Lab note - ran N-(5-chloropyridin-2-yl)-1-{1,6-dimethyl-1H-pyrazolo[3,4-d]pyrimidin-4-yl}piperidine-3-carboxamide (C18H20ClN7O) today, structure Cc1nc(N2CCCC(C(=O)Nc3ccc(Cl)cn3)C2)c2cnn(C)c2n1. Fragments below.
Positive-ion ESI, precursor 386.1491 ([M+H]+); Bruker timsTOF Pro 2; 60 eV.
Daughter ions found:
moderate [5-30%]: 67.0546 [C5H7+], 111.9951 [C5H3ClN+], 122.0719, 124.0509, 141.0219 [C6H6ClN2+], 148.0510, 188.0931 [C9H10N5+], 230.1401 [C12H16N5+], 240.1244 [C13H14N5+]
intense [>30%]: 147.0668 [C7H7N4+], 165.0774, 202.1085 [C10H12N5+]
CCS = 193.6
